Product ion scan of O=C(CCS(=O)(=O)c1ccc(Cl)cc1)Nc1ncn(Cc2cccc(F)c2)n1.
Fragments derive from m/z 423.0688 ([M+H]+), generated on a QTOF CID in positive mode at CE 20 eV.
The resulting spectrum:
109.0450:3 158.9671:30 193.0892:72 230.9883:11 247.0996:33 423.0697:100
